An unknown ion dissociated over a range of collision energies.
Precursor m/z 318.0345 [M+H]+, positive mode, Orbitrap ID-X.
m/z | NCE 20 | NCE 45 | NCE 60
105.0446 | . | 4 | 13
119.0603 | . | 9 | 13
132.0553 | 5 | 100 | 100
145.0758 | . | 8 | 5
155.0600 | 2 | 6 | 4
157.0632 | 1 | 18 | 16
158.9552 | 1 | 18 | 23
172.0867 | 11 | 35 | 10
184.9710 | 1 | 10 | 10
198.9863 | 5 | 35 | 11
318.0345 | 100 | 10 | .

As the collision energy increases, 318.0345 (C13H13BrN5+) gives way to 132.0553 (C7H6N3+) as the dominant ion.
Formula: C13H12BrN5
Smiles: N#Cc1cc(N2CC(Cn3cc(Br)cn3)C2)ccn1
Name: 4-{3-[(4-bromo-1H-pyrazol-1-yl)methyl]azetidin-1-yl}pyridine-2-carbonitrile
